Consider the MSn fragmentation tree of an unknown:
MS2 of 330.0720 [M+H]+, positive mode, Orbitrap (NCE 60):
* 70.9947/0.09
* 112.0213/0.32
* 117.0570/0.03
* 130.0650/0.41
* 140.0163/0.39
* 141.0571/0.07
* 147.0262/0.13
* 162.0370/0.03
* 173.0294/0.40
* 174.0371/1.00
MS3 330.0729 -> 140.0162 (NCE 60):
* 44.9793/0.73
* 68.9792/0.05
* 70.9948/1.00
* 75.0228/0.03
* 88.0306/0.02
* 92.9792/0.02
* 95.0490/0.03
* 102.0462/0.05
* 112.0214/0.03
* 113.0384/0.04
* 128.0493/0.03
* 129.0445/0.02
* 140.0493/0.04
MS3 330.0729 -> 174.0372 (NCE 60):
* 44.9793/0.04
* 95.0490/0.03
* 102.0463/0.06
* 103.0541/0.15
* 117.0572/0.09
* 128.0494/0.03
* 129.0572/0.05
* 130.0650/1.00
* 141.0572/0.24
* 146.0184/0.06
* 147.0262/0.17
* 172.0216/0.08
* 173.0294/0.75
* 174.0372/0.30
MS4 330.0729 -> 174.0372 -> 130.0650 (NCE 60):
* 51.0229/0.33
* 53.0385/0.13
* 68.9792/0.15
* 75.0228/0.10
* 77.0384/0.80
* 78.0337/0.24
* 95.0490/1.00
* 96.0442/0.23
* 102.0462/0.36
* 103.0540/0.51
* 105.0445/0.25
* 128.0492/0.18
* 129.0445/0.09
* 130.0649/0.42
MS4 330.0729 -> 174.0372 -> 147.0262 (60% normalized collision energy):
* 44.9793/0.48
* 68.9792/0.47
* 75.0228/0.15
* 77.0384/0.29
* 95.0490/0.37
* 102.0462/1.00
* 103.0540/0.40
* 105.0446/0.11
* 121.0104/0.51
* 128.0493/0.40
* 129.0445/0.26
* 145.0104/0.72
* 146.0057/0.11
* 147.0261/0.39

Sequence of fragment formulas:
C16H16N3OS2+ -(C10H10N2S)-> C6H6NOS+
C16H16N3OS2+ -(C6H8N2OS)-> C10H8NS+ -(CS)-> C9H8N+
C16H16N3OS2+ -(C6H8N2OS)-> C10H8NS+ -(CHN)-> C9H7S+
{"formula": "C16H15N3OS2", "smiles": "Cc1nc(C)c(C(=O)NCc2cccnc2-c2cccs2)s1"}
